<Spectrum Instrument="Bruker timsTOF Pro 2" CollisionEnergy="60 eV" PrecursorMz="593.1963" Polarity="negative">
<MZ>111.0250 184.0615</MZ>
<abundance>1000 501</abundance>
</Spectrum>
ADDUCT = [2M-H]-
FORMULA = C14H16FNO5
SMILES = O=C(O)C1CN(C(=O)CCOc2ccccc2F)CCO1
